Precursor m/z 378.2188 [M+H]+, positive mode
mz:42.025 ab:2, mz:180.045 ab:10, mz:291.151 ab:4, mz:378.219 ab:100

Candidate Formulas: C20H28FN3O3 (+0.1 ppm), C17H32ClF4NO (+1.8 ppm), C14H29FN7O2P (+2.9 ppm), C17H29F2N3O4 (-2.9 ppm); 25 CHNOPSFCl formulas within 5 ppm
Formula: C20H28FN3O3
Fragments: 291.151 C16H20FN2O2+, 180.045 C9H7FNO2+
Groups: amide; tertiary amine; benzene ring; piperidine; morpholine; aryl fluoride
Smiles: N1(CCC2CCN(C(=O)c3ccc(F)c(NC(C)=O)c3)CC2)CCOCC1
Instrument: Orbitrap ID-X
Collision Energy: 20% (normalized)
